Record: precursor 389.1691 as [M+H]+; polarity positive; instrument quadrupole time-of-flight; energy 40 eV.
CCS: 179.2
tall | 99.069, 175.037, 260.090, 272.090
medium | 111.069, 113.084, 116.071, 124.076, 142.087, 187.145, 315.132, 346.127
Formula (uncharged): C18H23F3N2O4. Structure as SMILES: C(C)OC(=O)CN1CCCN(C(=O)COc2cccc(C(F)(F)F)c2)CC1.
